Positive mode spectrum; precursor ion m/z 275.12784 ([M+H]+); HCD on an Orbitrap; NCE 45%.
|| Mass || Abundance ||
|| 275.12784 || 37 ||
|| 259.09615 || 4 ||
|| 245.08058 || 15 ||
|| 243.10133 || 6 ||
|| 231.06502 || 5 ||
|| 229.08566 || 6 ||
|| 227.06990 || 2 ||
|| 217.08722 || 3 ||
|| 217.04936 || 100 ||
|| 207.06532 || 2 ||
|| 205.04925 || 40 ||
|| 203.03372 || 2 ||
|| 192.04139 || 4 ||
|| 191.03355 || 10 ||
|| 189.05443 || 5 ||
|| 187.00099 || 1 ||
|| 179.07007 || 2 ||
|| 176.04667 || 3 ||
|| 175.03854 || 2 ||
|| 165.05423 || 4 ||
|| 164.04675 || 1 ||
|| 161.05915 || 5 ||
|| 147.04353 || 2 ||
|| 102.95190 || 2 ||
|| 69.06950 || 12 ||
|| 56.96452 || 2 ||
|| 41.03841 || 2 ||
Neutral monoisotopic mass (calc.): 274.1205. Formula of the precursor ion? C16H19O4+. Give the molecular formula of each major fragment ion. 245.08058 C14H13O4+; 217.04936 C12H9O4+; 205.04925 C11H9O4+; 191.03355 C10H7O4+; 69.06950 C5H9+. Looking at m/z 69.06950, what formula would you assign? C5H9+. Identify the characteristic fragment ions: 69.06950 = prenyl cation. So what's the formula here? C16H18O4. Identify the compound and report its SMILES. COc1cc2oc(=O)ccc2c(OC)c1CC=C(C)C. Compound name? Toddaculin.
